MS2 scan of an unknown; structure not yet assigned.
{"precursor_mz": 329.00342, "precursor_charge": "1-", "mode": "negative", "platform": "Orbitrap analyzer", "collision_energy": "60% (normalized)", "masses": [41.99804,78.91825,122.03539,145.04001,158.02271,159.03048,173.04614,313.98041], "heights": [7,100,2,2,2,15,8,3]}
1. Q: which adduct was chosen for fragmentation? [M-H]-
2. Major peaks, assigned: 173.04614 C8H5N4O-; 159.03048 C7H3N4O-; 78.91825 Br-
3. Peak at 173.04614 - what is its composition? C8H5N4O-
4. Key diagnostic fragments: 78.91825 = bromide, 41.99804 = cyanate
5. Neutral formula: C14H11BrN4O
6. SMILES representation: c1nc2cc(C)nn2cc1NC(=O)c1cccc(Br)c1
